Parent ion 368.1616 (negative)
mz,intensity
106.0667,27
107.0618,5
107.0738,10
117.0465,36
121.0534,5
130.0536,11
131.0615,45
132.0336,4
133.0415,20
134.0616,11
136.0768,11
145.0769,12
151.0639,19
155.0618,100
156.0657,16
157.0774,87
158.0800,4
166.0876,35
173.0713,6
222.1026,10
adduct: [M-H]-
candidate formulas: C20H23N3O4 (+0.1 ppm), C15H23F4N3O3 (+3.6 ppm), C16H30F2NO2PS (-3.8 ppm), C15H21F2N7O2 (-9.8 ppm); 66 CHNOPSFCl formulas within 10 ppm
formula: C20H23N3O4
fragments: 166.0876 C9H12NO2-; 157.0774 C10H9N2-; 155.0618 C10H7N2-; 131.0615 C8H7N2-; 117.0465 C7H5N2-
smiles: CCc1[nH]c(C(=O)Nc2ccccc2N2CCCC2=O)c(C)c1C(=O)OC
instrument: Bruker timsTOF Pro 2
collision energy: 60 eV
ccs: 191.6
